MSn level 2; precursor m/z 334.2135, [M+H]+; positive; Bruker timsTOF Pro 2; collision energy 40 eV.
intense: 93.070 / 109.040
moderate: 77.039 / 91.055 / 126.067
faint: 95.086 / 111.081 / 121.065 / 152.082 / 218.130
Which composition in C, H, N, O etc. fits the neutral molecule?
C18H27N3O3
Annotated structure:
CCC(CC)n1nc(C)cc1C(=O)NC1CC2CC(C(=O)O)CC21
Name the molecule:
6-[3-methyl-1-(pentan-3-yl)-1H-pyrazole-5-amido]bicyclo[3.2.0]heptane-3-carboxylic acid
